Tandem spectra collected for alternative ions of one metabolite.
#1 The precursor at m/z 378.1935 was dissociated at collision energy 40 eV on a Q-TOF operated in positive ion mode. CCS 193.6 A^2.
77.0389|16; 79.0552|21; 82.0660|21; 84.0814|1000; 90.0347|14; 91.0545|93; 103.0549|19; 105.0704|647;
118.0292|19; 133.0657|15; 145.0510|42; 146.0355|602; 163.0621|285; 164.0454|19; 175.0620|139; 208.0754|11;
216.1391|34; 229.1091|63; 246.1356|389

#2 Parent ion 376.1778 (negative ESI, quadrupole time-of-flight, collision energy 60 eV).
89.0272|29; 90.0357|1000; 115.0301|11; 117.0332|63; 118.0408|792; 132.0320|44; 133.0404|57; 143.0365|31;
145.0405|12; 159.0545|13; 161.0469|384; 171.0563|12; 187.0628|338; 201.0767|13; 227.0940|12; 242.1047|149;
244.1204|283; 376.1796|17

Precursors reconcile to 377.1862 from 378.1935 as [M+H]+, 377.1851 from 376.1778 as [M-H]-.
Q: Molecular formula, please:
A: C21H23N5O2
Q: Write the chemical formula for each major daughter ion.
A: from the [M-H]- precursor, 244.1204 C12H14N5O-, 187.0628 C9H7N4O-, 161.0469 C7H5N4O-, 118.0408 C6H4N3-, 90.0357 C6H4N-
Q: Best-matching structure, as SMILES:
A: O=C(NC1CCN(C(=O)CCc2ccccc2)CC1)c1cccc2nn[nH]c12
